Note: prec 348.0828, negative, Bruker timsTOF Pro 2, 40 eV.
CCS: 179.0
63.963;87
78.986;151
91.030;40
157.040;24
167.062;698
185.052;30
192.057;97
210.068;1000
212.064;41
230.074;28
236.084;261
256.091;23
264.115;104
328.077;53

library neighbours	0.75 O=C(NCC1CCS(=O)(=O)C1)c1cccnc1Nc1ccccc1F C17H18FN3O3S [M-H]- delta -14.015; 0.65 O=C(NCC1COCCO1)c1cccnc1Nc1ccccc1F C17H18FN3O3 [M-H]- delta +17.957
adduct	[M-H]-
formula	C16H16FN3O3S
smiles	O=C(NC1CCS(=O)(=O)C1)c1cccnc1Nc1ccccc1F
